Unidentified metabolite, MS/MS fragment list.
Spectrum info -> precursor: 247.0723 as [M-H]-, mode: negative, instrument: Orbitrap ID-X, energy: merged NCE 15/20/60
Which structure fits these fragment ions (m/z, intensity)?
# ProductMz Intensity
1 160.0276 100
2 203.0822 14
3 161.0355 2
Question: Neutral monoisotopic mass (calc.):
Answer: 248.0797
Question: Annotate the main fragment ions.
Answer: 203.0822 C11H11N2O2-; 160.0276 C8H4N2O2-
Question: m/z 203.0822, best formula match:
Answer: C11H11N2O2-
Question: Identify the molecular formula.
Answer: C12H12N2O4
Question: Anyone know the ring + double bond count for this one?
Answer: 8
Question: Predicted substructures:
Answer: carboxylic acid, imide, pyridine
Question: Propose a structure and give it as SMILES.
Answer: CC(C)C(C(=O)O)N1C(=O)c2ccncc2C1=O
